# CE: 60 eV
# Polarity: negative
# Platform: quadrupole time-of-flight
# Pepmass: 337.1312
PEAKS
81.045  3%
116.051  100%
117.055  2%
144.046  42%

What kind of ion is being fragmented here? [M-H]-
Chemical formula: C18H18N4O3
Fragment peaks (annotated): 144.046 C9H6NO-, 116.051 C8H6N-
Identify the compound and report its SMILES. Cn1nccc1C1OCCC1NC(=O)c1cc(O)nc2ccccc12
